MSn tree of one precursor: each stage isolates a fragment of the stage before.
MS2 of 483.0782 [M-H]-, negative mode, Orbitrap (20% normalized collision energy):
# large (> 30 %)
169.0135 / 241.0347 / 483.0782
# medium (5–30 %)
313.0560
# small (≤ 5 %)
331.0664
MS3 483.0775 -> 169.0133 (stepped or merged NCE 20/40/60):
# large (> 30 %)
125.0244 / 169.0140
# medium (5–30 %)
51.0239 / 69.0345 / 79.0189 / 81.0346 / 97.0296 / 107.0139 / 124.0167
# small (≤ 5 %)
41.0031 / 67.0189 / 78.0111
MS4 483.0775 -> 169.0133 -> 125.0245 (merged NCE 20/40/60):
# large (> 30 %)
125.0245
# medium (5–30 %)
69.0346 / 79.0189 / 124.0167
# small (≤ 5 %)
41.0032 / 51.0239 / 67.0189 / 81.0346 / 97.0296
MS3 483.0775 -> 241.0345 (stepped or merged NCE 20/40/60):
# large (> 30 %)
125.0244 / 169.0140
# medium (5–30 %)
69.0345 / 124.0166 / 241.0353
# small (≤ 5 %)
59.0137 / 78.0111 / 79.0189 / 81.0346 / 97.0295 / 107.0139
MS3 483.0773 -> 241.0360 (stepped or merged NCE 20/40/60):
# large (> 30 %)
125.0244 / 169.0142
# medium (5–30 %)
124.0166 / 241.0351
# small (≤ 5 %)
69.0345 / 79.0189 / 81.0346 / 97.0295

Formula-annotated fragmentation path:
C20H19O14- -(C13H14O9)-> C7H5O5- -(CO2)-> C6H5O3-
C20H19O14- -(C10H10O7)-> C10H9O7-
C20H19O14- -(C10H10O7)-> C10H9O7-
Assigned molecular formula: C20H20O14. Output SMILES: O=C(OCC1OC(O)C(O)(COC(=O)c2cc(O)c(O)c(O)c2)C1O)c1cc(O)c(O)c(O)c1. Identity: Hamamelitannin.
